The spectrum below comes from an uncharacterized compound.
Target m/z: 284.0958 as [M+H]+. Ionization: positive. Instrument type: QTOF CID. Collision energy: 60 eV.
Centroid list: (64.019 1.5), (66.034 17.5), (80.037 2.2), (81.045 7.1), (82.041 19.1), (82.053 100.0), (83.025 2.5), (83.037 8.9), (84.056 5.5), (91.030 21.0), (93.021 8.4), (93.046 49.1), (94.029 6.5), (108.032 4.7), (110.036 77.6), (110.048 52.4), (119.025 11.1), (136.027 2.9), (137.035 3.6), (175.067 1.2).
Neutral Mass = 283.0881
Fragments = 94.029 C5H4NO+; 82.053 C4H6N2+; 82.041 C3H4N3+; 81.045 C4H5N2+; 66.034 C4H4N+
Formula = C11H11F2N5O2
Smiles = FC(F)COc1cccc(NC(=O)Nc2cn[nH]c2)n1
Name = 1-[6-(2,2-difluoroethoxy)pyridin-2-yl]-3-(1H-pyrazol-4-yl)urea
